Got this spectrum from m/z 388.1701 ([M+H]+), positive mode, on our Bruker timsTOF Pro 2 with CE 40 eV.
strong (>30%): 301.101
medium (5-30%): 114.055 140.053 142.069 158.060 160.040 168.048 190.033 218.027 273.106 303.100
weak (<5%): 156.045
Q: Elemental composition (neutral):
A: C20H25N3O3S
Q: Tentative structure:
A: O=C(Nc1cccc(C(=O)N2CCOCC2)c1C)c1cnc(C(C)(C)C)s1
Q: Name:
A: 2-tert-butyl-N-[2-methyl-3-(morpholine-4-carbonyl)phenyl]-1,3-thiazole-5-carboxamide
